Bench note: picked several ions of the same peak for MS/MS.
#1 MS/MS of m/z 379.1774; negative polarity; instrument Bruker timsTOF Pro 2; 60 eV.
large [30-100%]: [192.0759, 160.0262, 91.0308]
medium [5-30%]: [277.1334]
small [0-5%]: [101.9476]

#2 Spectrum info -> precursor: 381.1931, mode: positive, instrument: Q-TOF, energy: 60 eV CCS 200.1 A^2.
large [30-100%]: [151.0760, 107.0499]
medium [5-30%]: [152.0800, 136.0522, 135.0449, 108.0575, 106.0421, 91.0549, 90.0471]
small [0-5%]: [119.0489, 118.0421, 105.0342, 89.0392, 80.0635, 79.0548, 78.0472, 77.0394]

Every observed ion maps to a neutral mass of 380.1847 from 379.1774 as [M-H]-; 380.1858 from 381.1931 as [M+H]+.
{"formula": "C21H24N4O3", "fragments": "from the [M-H]- precursor, 91.0308 C5H3N2-", "smiles": "COc1ccc(Cn2ncc(C)c2NC(=O)c2cccn2C2CC2)cc1OC"}
